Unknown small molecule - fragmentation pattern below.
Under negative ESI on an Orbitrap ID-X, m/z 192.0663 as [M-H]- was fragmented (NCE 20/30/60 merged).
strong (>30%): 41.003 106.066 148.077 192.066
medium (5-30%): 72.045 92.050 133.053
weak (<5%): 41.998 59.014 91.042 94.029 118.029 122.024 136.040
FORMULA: C10H11NO3
SMILES: CC(=O)N(C)c1ccc(C(=O)O)cc1
